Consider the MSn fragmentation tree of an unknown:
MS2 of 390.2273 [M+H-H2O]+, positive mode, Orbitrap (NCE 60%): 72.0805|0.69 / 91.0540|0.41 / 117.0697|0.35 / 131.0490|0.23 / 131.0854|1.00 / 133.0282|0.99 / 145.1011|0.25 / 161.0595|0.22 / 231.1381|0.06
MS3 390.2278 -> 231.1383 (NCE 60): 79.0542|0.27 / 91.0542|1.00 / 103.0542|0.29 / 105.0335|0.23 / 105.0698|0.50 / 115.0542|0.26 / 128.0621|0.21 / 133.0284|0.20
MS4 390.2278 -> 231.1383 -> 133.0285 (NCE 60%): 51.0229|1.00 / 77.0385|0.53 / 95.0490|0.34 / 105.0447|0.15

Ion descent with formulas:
C22H32NO5+ -(C7H13NO3)-> C15H19O2+ -(C7H14)-> C8H5O2+
Q: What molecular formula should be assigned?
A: C22H33NO6
Q: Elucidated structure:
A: CC(=O)NC(C(=O)OC1CCC(C)(C)C2CC=C3C(=O)OCC3(O)C12C)C(C)C
Q: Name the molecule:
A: Berkedrimane B
Q: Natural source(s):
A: Penicillium solitum
